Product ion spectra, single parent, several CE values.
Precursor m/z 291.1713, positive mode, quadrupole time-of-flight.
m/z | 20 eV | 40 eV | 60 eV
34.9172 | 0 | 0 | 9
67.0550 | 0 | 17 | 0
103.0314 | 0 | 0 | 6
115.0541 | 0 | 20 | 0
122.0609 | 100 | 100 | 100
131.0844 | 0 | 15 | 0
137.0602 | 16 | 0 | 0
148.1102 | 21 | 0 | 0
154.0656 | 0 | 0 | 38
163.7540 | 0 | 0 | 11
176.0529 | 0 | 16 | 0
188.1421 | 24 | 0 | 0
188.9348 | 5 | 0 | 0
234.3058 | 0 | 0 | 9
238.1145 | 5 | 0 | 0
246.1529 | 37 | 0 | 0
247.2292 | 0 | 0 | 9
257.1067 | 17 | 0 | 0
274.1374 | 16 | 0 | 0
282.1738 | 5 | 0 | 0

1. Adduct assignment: [M+H-H2O]+
2. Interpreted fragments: 257.1067 C15H15NO3+, 246.1529 C15H20NO2+, 137.0602 C8H9O2+, 122.0609 C7H8NO+, 115.0541 C9H7+, 67.0550 C5H7+
3. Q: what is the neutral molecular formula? C16H24N2O4
4. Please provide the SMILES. COC1CCCC(C(NC(=O)c2ccc(C)n2C)C(=O)O)C1
5. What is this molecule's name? 2-[(1,5-dimethyl-1H-pyrrol-2-yl)formamido]-2-(3-methoxycyclohexyl)acetic acid
